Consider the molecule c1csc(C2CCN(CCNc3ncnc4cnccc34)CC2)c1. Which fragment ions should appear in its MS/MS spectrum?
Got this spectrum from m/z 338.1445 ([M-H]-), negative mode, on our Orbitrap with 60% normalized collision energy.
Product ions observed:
338.1450 20
171.0673 61
158.0594 100
145.0517 98
144.0564 87
